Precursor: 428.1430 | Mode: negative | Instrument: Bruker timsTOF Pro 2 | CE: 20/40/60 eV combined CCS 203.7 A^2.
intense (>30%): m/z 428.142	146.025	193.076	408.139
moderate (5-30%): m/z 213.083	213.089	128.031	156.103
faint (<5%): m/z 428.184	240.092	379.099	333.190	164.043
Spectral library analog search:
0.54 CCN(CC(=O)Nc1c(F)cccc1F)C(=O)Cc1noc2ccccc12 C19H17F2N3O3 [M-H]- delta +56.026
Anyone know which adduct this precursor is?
[M-H]-
Which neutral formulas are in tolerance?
C16H29ClFN3O5S (+0.5 ppm), C22H21F2N3O4 (+0.6 ppm), C17H31Cl2FN3O2P (-2.8 ppm), C14H26ClF2N7O2S (-5.2 ppm); 180 CHNOPSFCl formulas within 10 ppm
Which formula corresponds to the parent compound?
C22H21F2N3O4
Peak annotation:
408.139 C22H19FN3O4-, 146.025 C8H4NO2-, 128.031 C6H4F2N-
Losses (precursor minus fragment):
FH (hydrogen fluoride) to 408.139
Hydrogen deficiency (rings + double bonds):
13
Proposed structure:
CCN(CC(=O)Nc1c(F)cccc1F)C(=O)CCCN1C(=O)c2ccccc2C1=O
